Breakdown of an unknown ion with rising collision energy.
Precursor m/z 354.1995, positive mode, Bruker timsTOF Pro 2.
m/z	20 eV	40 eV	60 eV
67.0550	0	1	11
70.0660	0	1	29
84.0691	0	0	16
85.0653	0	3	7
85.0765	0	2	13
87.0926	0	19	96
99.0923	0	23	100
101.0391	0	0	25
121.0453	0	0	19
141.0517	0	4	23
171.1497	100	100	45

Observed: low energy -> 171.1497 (C9H19N2O+) base peak; high energy -> 99.0923 (C5H11N2+) base peak.
What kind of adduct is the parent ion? [M+H]+
Which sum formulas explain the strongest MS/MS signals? 171.1497 C9H19N2O+, 141.0517 C8H7F2+, 121.0453 C8H6F+, 101.0391 C8H5+, 99.0923 C5H11N2+, 87.0926 C4H11N2+, 85.0765 C4H9N2+, 84.0691 C4H8N2+
What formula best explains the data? C18H25F2N3O2
Assigned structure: O=C(NCCc1c(F)cccc1F)N1CCN(C2CCOCC2)CC1
